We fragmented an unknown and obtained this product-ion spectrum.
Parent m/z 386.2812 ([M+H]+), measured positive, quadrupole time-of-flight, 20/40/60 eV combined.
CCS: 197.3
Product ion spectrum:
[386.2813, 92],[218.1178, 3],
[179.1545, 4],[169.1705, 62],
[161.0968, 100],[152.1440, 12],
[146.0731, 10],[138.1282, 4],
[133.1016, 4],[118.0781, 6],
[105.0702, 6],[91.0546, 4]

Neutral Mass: 385.2729
Precursor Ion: C23H36N3O2+
Fragments: 169.1705 C10H21N2+, 161.0968 C11H13O+, 152.1440 C10H18N+, 118.0781 C9H10+, 105.0702 C8H9+
Formula: C23H35N3O2
Rdbe: 8
Groups: amide; tertiary amine; benzene ring; piperidine; pyrrolidine
Smiles: CN1CCC(C2CCN(C(=O)CNC(=O)c3ccc(C(C)(C)C)cc3)C2)CC1
